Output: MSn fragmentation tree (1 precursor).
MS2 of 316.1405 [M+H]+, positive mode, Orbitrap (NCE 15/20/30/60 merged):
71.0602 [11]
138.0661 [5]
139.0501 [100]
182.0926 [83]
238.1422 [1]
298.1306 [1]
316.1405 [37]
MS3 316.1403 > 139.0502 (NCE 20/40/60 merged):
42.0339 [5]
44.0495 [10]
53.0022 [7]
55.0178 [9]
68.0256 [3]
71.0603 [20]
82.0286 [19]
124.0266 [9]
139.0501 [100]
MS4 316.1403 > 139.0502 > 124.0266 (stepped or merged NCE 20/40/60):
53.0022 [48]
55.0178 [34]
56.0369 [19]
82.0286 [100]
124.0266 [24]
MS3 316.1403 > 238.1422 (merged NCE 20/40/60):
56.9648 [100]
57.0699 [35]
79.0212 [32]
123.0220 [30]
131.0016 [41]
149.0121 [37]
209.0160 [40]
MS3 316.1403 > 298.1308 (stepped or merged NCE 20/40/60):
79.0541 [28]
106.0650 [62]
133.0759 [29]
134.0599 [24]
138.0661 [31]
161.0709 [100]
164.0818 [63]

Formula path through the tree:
C15H18N5O3+ -(C9H11N3O)-> C6H7N2O2+ -(CH3)-> C5H4N2O2+
C15H18N5O3+ -(H2O)-> C15H16N5O2+
1. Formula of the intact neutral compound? C15H17N5O3
2. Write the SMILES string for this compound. c1(C(=O)NCCn2cc(-c3ccco3)cn2)cn(C)nc1OC
